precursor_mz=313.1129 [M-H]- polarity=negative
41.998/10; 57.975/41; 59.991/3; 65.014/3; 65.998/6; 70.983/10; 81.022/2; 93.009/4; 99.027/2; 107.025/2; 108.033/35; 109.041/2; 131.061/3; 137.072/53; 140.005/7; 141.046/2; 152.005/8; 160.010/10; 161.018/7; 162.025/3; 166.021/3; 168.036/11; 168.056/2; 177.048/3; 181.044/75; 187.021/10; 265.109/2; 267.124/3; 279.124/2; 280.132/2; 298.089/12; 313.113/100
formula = C16H18N4OS
precursor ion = C16H17N4OS-
fragments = 298.089 C15H14N4OS-, 181.044 C8H9N2OS-, 168.036 C7H8N2OS-, 137.072 C7H9N2O-, 108.033 C5H4N2O-
neutral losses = CH3 (a methyl radical) to 298.089
smiles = CCCc1cc(=O)nc(SCc2nc3ccccc3n2C)[nH]1
instrument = Orbitrap ID-X, MSn scans merged into one pseudo-MS2
collision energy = stepped or merged NCE 20/40/45/60
